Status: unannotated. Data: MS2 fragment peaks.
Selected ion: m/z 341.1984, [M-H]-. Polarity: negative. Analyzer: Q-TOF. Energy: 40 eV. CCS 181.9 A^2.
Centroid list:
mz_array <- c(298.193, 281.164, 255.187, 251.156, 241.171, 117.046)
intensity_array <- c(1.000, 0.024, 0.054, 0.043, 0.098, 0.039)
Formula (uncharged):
C19H26N4O2
Report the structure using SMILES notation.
NC(=O)NC(=O)CNc1ccccc1NC12CC3CC(CC(C3)C1)C2
